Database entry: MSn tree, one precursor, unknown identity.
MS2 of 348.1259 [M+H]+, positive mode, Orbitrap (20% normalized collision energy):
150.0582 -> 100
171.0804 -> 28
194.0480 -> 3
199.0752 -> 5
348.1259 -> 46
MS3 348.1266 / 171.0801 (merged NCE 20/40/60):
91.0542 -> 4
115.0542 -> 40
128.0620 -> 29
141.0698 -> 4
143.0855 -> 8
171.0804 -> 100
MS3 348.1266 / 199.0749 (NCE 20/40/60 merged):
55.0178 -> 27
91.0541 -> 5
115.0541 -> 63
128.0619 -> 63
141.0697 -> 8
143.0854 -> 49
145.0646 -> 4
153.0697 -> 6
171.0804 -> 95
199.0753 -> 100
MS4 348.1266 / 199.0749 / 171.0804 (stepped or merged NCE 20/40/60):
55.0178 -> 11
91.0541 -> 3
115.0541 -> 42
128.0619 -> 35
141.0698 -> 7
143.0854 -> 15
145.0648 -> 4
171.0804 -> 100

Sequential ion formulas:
C18H22NO4S+, minus C6H11NO3S gives C12H11O+
C18H22NO4S+, minus C5H11NO2S gives C13H11O2+, minus CO gives C12H11O+
Question: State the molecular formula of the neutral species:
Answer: C18H21NO4S
Question: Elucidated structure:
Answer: CS(=O)(=O)C1CCN(C(=O)Cc2coc3cc4c(cc23)CCC4)C1
